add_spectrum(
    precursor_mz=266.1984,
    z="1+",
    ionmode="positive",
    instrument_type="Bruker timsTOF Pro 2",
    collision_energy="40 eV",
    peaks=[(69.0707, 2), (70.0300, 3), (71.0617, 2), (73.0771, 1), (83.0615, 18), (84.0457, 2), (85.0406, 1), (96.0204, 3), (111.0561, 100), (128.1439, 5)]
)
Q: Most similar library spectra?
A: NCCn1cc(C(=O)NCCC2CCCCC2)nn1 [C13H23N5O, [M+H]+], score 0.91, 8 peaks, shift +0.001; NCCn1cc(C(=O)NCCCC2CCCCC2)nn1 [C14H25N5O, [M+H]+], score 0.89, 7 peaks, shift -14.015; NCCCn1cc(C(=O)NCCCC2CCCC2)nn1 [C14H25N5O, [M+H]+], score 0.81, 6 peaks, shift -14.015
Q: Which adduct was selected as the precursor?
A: [M+H]+
Q: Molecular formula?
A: C13H23N5O
Q: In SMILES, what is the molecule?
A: C(CN)n1cc(C(=O)NCCCC2CCCC2)nn1
Q: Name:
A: 1-(2-aminoethyl)-N-(3-cyclopentylpropyl)-1H-1,2,3-triazole-4-carboxamide
